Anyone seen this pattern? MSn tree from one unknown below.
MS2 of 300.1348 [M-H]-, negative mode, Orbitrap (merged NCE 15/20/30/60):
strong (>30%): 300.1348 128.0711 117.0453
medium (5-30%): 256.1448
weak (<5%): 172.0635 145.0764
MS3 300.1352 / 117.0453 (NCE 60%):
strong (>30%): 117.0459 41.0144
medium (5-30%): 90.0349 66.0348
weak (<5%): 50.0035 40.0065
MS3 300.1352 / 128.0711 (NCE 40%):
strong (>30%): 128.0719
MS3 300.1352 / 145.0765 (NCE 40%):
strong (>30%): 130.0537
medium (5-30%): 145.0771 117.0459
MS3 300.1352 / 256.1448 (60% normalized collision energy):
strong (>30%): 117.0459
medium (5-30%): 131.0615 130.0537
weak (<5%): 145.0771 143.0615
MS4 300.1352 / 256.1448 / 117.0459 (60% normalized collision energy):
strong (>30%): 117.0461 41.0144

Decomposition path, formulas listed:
C16H18N3O3-, minus C9H13NO3 gives C7H5N2-
C16H18N3O3-, minus C10H8N2O gives C6H10NO2-
C16H18N3O3-, minus C7H9NO3 gives C9H9N2-
C16H18N3O3-, minus CO2 gives C15H18N3O-, minus C8H13NO gives C7H5N2-
1. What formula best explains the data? C16H19N3O3
2. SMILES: C(C)(C(=O)N1CCC(C(=O)O)CC1)n1cnc2ccccc21
